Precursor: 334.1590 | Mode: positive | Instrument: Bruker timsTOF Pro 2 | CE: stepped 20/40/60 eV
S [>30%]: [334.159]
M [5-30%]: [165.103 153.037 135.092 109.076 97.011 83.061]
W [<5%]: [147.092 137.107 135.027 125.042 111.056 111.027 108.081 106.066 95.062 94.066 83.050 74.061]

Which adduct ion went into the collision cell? [M+H]+. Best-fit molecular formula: C17H23N3O2S. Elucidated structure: Cn1cncc1C1CC(NC(=O)CCCc2cccs2)CCO1. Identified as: N-[2-(1-methyl-1H-imidazol-5-yl)oxan-4-yl]-4-(thiophen-2-yl)butanamide.
